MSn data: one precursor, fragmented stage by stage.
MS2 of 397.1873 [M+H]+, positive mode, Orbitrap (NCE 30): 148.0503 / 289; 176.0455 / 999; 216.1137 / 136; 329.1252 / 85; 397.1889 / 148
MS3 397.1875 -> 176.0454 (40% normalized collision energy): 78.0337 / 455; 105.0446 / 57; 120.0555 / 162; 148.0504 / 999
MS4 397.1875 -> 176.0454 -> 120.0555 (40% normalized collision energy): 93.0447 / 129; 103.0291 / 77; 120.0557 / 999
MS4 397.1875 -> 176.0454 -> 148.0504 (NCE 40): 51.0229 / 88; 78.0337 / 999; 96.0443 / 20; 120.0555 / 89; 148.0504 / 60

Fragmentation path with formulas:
C21H25N4O4+ -(C13H19NO2)-> C8H6N3O2+ -(C2O2)-> C6H6N3+
C21H25N4O4+ -(C13H19NO2)-> C8H6N3O2+ -(CO)-> C7H6N3O+
What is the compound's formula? C21H24N4O4. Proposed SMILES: N(C(=O)Cn1c(=O)n(C2CCCC2)c2ncccc21)c1cc(OC)ccc1OC. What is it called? 2-{3-CYCLOPENTYL-2-OXO-1H,2H,3H-IMIDAZO[4,5-B]PYRIDIN-1-YL}-N-(2,5-DIMETHOXYPHENYL)ACETAMIDE.
